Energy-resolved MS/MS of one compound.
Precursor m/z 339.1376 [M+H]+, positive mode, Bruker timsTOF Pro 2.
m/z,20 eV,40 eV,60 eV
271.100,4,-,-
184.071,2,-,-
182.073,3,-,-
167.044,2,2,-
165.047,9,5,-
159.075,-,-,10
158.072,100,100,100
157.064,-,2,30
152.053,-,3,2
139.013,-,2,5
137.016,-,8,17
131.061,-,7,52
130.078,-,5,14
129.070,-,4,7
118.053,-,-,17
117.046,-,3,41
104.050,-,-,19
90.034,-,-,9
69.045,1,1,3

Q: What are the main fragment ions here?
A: 158.072 C9H8N3+, 157.064 C9H7N3+, 137.016 C8H6Cl+, 131.061 C8H7N2+, 130.078 C10H10+, 104.050 C7H6N+
Q: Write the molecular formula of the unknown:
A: C19H19ClN4
Q: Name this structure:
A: {[1-(4-chlorophenyl)cyclopropyl]methyl}[(1H-imidazol-2-yl)(pyridin-3-yl)methyl]amine
Q: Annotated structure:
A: Clc1ccc(C2(CNC(c3cccnc3)c3ncc[nH]3)CC2)cc1
